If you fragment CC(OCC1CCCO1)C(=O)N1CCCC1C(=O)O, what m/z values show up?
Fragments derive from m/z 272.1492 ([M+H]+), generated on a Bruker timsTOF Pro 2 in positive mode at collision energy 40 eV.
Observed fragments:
67.0548   5 (C5H7+) / 70.0652   35 (C4H8N+) / 85.0652   100 (C5H9O+) / 96.0817   20 (C6H10N+) / 98.0613   3 (C5H8NO+)
114.0554   6 (C5H8NO2+) / 114.0912   2 (C6H12NO+) / 116.0712   26 (C5H10NO2+) / 122.0581   3 / 142.0869   41 (C7H12NO2+)
170.0836   4 (C8H12NO3+) / 189.0960   2
